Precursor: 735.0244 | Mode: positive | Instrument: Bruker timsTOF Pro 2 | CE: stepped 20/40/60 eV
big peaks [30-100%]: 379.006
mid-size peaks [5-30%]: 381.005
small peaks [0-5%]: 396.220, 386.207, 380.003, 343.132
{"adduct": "[2M+Na]+", "formula": "C13H13ClN4O2S2"}
